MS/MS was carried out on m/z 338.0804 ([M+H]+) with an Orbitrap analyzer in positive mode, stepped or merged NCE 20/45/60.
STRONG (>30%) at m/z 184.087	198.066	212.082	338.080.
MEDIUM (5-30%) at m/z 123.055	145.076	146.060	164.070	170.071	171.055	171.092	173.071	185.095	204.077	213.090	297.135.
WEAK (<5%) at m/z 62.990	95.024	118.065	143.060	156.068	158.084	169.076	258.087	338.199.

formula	C14H15N3O5S
smiles	CC(C(=O)Nc1cccc(-n2ccc(C(=O)O)n2)c1)S(C)(=O)=O
name	1-[3-(2-methanesulfonylpropanamido)phenyl]-1H-pyrazole-3-carboxylic acid
